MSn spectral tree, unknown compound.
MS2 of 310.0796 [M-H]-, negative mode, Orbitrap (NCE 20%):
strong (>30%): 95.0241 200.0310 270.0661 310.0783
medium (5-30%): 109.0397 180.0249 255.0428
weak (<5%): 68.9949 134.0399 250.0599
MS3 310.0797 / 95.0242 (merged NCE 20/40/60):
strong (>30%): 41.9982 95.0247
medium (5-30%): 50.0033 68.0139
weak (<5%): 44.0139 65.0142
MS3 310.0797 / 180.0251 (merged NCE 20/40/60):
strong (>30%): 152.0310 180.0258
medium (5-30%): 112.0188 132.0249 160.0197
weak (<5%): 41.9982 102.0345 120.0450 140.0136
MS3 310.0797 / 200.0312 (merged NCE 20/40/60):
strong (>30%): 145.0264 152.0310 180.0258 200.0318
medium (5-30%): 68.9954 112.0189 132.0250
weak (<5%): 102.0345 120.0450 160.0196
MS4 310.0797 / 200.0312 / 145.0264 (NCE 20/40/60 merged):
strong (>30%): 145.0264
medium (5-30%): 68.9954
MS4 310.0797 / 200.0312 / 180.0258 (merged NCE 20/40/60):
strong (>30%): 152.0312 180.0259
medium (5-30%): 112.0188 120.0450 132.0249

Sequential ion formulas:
C14H11F3N3O2-, minus C10H8F3NO gives C4H3N2O-
- MolecularFormula: C14H12F3N3O2
- Structure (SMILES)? COc1ncc(C(=O)NCc2ccccc2C(F)(F)F)cn1
- Which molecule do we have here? 2-METHOXY-N-{[2-(TRIFLUOROMETHYL)PHENYL]METHYL}PYRIMIDINE-5-CARBOXAMIDE
